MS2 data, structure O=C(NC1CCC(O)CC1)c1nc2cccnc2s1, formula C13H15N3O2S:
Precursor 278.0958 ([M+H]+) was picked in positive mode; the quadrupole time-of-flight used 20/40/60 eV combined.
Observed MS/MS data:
large, 30-100% at m/z 278.0961, 137.0171, 103.0292.
medium, 5-30% at m/z 81.0699, 76.0181.
small, 0-5% at m/z 110.0062, 79.0540.
CCS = 172.4
